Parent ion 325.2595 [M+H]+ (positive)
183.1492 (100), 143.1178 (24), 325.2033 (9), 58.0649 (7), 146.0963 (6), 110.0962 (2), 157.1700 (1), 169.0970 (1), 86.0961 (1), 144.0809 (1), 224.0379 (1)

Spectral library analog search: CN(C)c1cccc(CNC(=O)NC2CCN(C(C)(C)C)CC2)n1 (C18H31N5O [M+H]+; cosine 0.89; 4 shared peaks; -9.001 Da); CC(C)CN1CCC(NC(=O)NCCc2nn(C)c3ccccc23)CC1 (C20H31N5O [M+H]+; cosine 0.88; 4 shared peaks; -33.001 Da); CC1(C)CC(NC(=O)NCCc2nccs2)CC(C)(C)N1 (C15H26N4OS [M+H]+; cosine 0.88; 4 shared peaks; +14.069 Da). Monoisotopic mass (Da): 324.2525. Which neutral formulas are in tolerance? C17H32N4O2 (-0.9 ppm), C12H33ClN8 (+1.7 ppm), C10H32N10S (-3.0 ppm), C10H29FN10O (+3.8 ppm), C14H33FN4O3 (-4.5 ppm). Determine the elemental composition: C17H32N4O2. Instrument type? Orbitrap ID-X. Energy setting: 30% (normalized).
